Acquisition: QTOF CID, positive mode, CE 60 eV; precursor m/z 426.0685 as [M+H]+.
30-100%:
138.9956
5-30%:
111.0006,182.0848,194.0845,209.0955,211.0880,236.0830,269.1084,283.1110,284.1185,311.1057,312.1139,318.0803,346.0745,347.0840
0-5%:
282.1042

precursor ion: C21H17ClN3O3S+
fragments: 346.0745 C20H13ClN3O+, 318.0803 C19H13ClN3+, 312.1139 C20H14N3O+, 311.1057 C20H13N3O+, 284.1185 C19H14N3+
formula: C21H16ClN3O3S
smiles: c1(C(=O)Nc2ccc(-c3nc4ccccc4[nH]3)cc2)cc(S(C)(=O)=O)ccc1Cl
